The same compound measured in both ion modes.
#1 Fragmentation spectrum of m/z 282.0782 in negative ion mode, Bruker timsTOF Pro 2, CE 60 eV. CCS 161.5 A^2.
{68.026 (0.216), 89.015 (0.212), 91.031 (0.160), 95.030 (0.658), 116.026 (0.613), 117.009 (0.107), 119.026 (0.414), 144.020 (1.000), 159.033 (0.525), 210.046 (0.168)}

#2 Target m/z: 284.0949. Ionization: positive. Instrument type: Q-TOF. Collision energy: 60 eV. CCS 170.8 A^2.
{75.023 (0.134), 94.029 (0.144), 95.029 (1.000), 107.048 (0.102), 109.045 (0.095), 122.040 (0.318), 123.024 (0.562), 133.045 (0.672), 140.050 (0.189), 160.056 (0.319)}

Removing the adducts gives 283.0855 from 282.0782 as [M-H]-, 283.0876 from 284.0949 as [M+H]+.
- Neutral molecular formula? C14H10FN5O
- Fragmentation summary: from the [M-H]- precursor, 119.026 C6H3N2O-, 117.009 C6HN2O-, 95.030 C6H4F-, 89.015 C5HN2-, 68.026 C2H2N3-
- In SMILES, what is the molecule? O=C(Nc1ccc(-n2cncn2)nc1)c1ccc(F)cc1
